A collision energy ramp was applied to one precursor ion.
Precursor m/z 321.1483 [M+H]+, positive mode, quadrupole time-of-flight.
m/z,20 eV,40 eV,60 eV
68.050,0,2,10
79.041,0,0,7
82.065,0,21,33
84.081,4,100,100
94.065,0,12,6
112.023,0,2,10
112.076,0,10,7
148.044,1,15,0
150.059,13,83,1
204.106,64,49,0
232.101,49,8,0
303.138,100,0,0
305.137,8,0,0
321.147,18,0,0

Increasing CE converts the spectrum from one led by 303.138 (C13H23N2O4S+) to one led by 84.081 (C5H10N+).
Fragments: 303.138 C13H23N2O4S+, 232.101 C10H18NO3S+, 204.106 C9H18NO2S+, 150.059 C5H12NO2S+, 148.044 C5H10NO2S+, 94.065 C6H8N+, 84.081 C5H10N+, 82.065 C5H8N+
Formula: C13H24N2O5S
Smiles: CCCCS(=O)(=O)N1CCC(C(=O)NCCC(=O)O)CC1
